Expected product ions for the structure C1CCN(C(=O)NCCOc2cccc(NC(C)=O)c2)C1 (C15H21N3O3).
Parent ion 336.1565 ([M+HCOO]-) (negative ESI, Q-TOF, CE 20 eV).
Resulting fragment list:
* 150.056, 58 "C8H8NO2-"
* 219.077, 72 "C11H11N2O3-"
* 290.151, 100 "C15H20N3O3-"
Collision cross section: 179.6
